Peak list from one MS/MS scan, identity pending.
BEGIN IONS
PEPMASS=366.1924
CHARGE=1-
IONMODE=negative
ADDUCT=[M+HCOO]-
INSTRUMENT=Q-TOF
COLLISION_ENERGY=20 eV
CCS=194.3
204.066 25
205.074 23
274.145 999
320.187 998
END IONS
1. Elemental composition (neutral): C18H27NO4
2. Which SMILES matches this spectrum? CCOC1CC(O)(CNC(=O)c2ccc(C)c(OC)c2)C1(C)C
3. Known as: N-[(3-ethoxy-1-hydroxy-2,2-dimethylcyclobutyl)methyl]-3-methoxy-4-methylbenzamide
